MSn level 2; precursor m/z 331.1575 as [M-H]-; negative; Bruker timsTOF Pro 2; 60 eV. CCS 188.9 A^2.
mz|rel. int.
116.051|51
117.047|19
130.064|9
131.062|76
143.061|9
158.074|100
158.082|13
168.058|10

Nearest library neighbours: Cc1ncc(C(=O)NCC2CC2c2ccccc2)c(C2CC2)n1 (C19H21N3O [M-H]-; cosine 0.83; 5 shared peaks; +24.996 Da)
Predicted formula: C20H20N4O
Structure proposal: CC(=O)Nc1cccc2c1CCN(c1nc3ccccc3nc1C)C2
